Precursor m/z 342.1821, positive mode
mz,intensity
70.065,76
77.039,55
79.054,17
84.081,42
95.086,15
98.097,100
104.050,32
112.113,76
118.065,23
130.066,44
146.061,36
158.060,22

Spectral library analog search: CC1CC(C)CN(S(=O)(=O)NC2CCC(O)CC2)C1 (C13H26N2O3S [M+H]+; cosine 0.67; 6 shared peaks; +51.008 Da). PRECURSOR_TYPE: [M+H]+. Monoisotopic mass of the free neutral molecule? 341.1739. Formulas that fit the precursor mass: C19H23N3O3 (+2.6 ppm), C9H24FN9O2S (-2.8 ppm), C16H24F5NO (-8.7 ppm), C24H23NO (-9.2 ppm); 41 CHNOPSFCl formulas within 10 ppm. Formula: C19H23N3O3. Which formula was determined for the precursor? C19H24N3O3+. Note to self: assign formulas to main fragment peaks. 146.061 C9H8NO+; 130.066 C9H8N+; 112.113 C7H14N+; 104.050 C7H6N+; 98.097 C6H12N+; 84.081 C5H10N+; 77.039 C6H5+; 70.065 C4H8N+. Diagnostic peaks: 84.081 = tetrahydropyridinium (piperidine type); 77.039 = phenyl. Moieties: amide; benzene ring; piperidine; pyrimidine. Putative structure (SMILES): CC1CCCC(C)N1C(=O)COc1cccc(Oc2ncccn2)c1. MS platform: Bruker timsTOF Pro 2. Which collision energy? 60 eV. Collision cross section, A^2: 176.5.
